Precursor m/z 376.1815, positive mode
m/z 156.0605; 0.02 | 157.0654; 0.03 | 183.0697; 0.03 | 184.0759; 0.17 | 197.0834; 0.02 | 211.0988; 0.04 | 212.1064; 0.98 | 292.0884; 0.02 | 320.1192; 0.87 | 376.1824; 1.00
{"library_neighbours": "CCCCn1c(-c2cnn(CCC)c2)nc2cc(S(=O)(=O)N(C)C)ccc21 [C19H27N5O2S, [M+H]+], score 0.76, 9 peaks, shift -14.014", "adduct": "[M+H]+", "formula": "C18H25N5O2S", "precursor_ion": "C18H26N5O2S+", "fragments": "320.1192 C14H18N5O2S+, 211.0988 C12H11N4+", "smiles": "CCn1c(-c2cnn(C(C)(C)C)c2)nc2cc(S(=O)(=O)N(C)C)ccc21", "instrument": "Bruker timsTOF Pro 2", "collision_energy": "20/40/60 eV combined", "ccs": "199.6"}
